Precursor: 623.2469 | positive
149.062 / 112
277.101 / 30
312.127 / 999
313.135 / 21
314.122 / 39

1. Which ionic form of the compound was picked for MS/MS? [2M+H]+
2. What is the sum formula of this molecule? C15H21NO4S
3. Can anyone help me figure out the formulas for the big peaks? 312.127 C15H22NO4S+, 149.062 C6H13O2S+
4. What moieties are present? amide, sulfone, methoxy, benzene ring
5. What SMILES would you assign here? COCc1ccc(C(=O)N2CCS(=O)(=O)CCC2C)cc1
6. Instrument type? Bruker timsTOF Pro 2
7. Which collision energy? 20 eV
8. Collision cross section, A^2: 238.1
